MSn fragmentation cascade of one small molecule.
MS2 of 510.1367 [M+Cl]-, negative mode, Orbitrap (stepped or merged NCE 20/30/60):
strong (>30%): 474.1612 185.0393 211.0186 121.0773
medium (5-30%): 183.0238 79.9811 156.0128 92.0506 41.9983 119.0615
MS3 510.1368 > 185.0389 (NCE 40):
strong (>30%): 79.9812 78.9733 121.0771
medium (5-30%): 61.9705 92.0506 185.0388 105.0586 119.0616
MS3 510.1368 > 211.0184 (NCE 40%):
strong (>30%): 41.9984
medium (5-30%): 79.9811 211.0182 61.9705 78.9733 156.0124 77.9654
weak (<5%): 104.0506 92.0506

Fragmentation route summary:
C25H25ClN5O3S- -(C18H16ClN3O)-> C7H9N2O2S-
C25H25ClN5O3S- -(C17H18ClN3)-> C8H7N2O3S-
1. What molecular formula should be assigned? C25H25N5O3S
2. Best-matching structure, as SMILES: NS(=O)(=O)c1cccc(CNC(=O)NCc2cn(Cc3ccccc3)nc2-c2ccccc2)c1
